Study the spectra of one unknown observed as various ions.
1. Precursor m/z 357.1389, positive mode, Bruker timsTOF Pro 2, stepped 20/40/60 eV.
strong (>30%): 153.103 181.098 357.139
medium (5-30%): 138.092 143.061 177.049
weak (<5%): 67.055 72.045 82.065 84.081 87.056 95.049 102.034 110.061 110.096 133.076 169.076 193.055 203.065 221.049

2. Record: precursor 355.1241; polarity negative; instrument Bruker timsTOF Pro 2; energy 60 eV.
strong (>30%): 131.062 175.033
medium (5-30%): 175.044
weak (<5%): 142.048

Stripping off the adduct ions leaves 356.1316 from 357.1389 as [M+H]+, 356.1314 from 355.1241 as [M-H]-.
Question: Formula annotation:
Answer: C18H20N4O2S
Question: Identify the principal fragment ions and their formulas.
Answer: from the [M-H]- precursor, 175.033 C9H7N2S-; 131.062 C8H7N2-
Question: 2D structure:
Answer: Cc1nc2ccccc2nc1SCCN1C(=O)NC2(CCCC2)C1=O
